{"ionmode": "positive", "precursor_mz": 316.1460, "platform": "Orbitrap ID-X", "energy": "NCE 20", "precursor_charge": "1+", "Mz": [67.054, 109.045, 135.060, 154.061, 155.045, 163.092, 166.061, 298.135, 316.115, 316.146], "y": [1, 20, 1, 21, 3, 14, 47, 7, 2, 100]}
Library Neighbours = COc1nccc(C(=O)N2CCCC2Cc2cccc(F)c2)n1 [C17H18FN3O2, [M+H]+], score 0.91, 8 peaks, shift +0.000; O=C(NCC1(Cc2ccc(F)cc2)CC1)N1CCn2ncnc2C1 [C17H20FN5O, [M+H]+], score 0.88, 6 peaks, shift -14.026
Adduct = [M+H]+
Candidate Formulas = C17H18FN3O2 (+1.3 ppm), C9H22FN5O4S (+3.4 ppm), C20H17N3O (+5.0 ppm); 18 CHNOPSFCl formulas within 5 ppm
Formula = C17H18FN3O2
Smiles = c1(CC2CCCN2C(=O)c2cc(OC)ncn2)ccc(F)cc1
